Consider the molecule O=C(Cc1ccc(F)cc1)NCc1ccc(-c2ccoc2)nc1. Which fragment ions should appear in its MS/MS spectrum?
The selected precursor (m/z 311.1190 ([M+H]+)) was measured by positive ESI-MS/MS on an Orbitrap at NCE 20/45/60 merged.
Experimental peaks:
# INTENSE [over 30%]
158.0599 [C10H8NO+],311.1189 [C18H16FN2O2+]
# MODERATE [5 to 30%]
109.0447 [C7H6F+],130.0650 [C9H8N+],159.0677 [C10H9NO+],175.0866 [C10H11N2O+]
# FAINT [up to 5%]
103.0540 [C8H7+],131.0490 [C9H7O+],131.0728 [C9H9N+],145.0759 [C9H9N2+],173.0711 [C10H9N2O+],293.1085 [C18H14FN2O+]
